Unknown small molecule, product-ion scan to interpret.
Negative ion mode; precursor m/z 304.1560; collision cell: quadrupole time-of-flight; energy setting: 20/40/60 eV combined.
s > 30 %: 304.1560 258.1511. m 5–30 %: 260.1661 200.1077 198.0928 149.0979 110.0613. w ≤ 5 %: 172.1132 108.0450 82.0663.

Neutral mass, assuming [M-H]-: 304.1560 + 1.0073 = 305.1633 Da.
Q: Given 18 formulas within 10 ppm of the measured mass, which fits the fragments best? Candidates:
C10H23N7O2S -0.4 ppm, 58%
C17H23NO4 +1.9 ppm, 87%
C14H24FNO5 -1.9 ppm, 58%
C11H24N5O3P +5.2 ppm, 55%
C15H20FN5O -6.3 ppm, 44%
C10H23N7O2S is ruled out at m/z 172.1132, a fragment that C17H23NO4 explains as C12H14N-.
C17H23NO4 was retained as the molecular formula: +1.9 ppm, RDBE 7, best fragment agreement.
MS2 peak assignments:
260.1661 C16H22NO2-, loss of carbon dioxide (CO2)
258.1511 C16H20NO2-, loss of formic acid (or H2O + CO) (CH2O2)
200.1077 C13H14NO-, loss of C4H8O3
198.0928 C13H12NO-, loss of C4H10O3
149.0979 C10H13O-, loss of C7H9NO3
110.0613 C6H8NO-, loss of C11H14O3
Identified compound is (2R)-1-{4-[(propan-2-yloxy)methyl]benzoyl}piperidine-2-carboxylic acid; C17H23NO4; CC(C)OCc1ccc(C(=O)N2CCCCC2C(=O)O)cc1
